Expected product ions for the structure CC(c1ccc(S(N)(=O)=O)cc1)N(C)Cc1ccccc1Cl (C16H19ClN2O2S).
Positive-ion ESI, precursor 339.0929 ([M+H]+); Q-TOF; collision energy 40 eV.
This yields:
125.0158 100 C7H6Cl+
120.0814 80 C8H10N+
184.0432 36 C8H10NO2S+
121.0652 36
103.0545 22 C8H7+
104.0621 14 C8H8+
105.0697 12 C8H9+
77.0387 7 C6H5+
93.0701 7 C7H9+
156.0582 6 C8H11ClN+
